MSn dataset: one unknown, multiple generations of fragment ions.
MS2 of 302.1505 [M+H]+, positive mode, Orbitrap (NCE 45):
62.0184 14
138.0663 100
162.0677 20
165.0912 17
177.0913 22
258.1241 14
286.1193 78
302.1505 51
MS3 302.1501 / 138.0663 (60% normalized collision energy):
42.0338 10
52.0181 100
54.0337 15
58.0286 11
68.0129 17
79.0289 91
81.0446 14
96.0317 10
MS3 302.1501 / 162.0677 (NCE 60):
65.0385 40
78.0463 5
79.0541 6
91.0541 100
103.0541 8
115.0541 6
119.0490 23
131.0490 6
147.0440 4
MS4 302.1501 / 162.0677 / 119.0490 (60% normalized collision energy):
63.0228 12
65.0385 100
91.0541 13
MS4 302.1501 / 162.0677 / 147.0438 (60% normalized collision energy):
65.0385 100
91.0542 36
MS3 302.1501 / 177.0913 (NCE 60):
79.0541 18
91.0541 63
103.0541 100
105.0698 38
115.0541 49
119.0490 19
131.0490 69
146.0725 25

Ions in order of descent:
C16H20N3O3+, minus C10H12O2 gives C6H8N3O+
C16H20N3O3+, minus C6H10N3O gives C10H10O2+, minus C2H3O gives C8H7O+
C16H20N3O3+, minus C6H10N3O gives C10H10O2+, minus CH3 gives C9H7O2+
C16H20N3O3+, minus C5H7N3O gives C11H13O2+
Which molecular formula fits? C16H19N3O3
Candidate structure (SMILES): COc1cc(N2CCc3cc(OC)c(OC)cc3C2)ncn1
